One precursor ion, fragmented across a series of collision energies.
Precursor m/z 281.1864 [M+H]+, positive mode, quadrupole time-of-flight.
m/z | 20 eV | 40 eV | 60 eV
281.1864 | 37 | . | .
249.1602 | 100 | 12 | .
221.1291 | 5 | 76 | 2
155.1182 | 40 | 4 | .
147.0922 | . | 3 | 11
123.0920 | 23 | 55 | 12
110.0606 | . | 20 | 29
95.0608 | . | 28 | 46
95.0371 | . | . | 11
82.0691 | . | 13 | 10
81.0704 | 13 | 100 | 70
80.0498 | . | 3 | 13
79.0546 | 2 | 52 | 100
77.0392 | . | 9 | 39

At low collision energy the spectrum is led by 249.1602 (C14H21N2O2+); at high energy, 79.0546 (C6H7+) takes over.
Question: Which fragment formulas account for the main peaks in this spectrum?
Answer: 249.1602 C14H21N2O2+, 221.1291 C12H17N2O2+, 155.1182 C8H15N2O+, 147.0922 C9H11N2+, 123.0920 C7H11N2+, 95.0608 C5H7N2+, 95.0371 C5H5NO+, 81.0704 C6H9+
Question: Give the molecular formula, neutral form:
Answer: C15H24N2O3
Question: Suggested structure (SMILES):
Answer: COCCC1(c2noc(C3CCCOCC3)n2)CCC1
